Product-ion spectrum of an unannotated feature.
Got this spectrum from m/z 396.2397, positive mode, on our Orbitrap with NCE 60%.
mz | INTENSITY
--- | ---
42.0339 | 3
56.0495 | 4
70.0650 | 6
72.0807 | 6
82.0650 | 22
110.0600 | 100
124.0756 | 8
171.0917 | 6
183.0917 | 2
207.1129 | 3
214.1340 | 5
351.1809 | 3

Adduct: [M+H]+
Formula: C22H29N5O2
Smiles: CN(C)CCN1CC(C(=O)N2CCN(c3ccnc4ccccc34)CC2)CC1=O
